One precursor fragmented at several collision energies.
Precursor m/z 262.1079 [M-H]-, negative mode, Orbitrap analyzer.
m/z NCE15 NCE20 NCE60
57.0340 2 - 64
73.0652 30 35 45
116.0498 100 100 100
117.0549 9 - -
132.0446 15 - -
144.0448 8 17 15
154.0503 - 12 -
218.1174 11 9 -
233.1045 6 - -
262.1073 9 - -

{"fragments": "218.1174 C13H16NO2-, 154.0503 C7H8NO3-, 144.0448 C9H6NO-, 132.0446 C8H6NO-, 116.0498 C8H6N-, 73.0652 C4H9O-, 57.0340 C3H5O-", "formula": "C14H17NO4", "smiles": "C1(C(=O)O)c2ccccc2CN1C(=O)OC(C)(C)C"}
